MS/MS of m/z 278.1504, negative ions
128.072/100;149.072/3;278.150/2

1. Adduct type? [M-H]-
2. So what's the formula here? C14H21N3O3
3. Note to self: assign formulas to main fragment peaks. 149.072 C8H9N2O-; 128.072 C6H10NO2-
4. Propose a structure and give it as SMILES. c1(C)c(CC(=O)N(CC(=O)O)CC2CC2)c(C)nn1C
5. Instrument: Bruker timsTOF Pro 2
6. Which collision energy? 20 eV
7. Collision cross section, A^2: 192.0
